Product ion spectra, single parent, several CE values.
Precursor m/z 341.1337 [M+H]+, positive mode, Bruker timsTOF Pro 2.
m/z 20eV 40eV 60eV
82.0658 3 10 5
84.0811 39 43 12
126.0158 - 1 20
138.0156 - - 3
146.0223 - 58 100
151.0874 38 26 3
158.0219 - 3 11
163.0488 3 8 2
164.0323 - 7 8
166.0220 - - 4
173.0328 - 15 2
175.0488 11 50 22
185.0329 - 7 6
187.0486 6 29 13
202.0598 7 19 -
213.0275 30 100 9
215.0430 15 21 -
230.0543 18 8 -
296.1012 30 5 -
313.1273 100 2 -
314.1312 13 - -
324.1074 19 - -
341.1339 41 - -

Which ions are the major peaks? 324.1074 C14H13F3N5O+, 146.0223 C6H3F3N+, 84.0811 C5H10N+
State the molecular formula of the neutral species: C14H15F3N6O
Annotated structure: NC1CCCN(C(=O)c2cn(-c3ccc(C(F)(F)F)cn3)nn2)C1
